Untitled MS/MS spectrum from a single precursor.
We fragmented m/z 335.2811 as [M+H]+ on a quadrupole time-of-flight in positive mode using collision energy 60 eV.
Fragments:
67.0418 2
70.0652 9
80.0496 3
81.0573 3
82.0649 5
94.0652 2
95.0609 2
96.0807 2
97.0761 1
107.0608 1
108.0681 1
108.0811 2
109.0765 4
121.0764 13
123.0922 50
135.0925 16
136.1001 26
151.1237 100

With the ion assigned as [M+H]+, the free molecule has mass 335.2811 - 1.0073 = 334.2738.
Of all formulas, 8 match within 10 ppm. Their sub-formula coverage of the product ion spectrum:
C19H34N4O +1.7 ppm, 94%
C16H35FN4O2 -1.7 ppm, 6%
C17H39N2O2P -3.3 ppm, 4%
C12H31FN10 +6.3 ppm, 18%
Top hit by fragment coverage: C19H34N4O [+1.7 ppm, RDBE 5]
Top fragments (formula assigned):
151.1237 C9H15N2+, loss of C10H20N2O
136.1001 C8H12N2+, loss of C11H23N2O
135.0925 C8H11N2+, loss of C11H24N2O
123.0922 C7H11N2+, loss of C12H24N2O
121.0764 C7H9N2+, loss of C12H26N2O
82.0649 C5H8N+, loss of C14H27N3O
70.0652 C4H8N+, loss of C15H27N3O
Assigned: 3-{1-[(3,5-diethyl-1-methyl-1H-pyrazol-4-yl)methyl]piperidin-3-yl}-2,2-dimethylpropanamide / C19H34N4O / N1(Cc2c(CC)nn(C)c2CC)CCCC(CC(C)(C)C(N)=O)C1
